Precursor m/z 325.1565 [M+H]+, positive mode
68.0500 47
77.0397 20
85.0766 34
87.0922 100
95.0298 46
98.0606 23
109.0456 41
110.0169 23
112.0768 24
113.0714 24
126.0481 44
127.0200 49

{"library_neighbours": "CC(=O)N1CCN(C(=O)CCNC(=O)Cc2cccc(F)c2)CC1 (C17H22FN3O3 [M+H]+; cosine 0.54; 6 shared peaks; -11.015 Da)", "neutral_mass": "324.1485", "formula": "C16H21FN2O4", "smiles": "COc1ccc(OC(C)C(=O)N2CCN(C(C)=O)CC2)cc1F", "instrument": "Bruker timsTOF Pro 2", "collision_energy": "60 eV", "ccs": "176.0"}
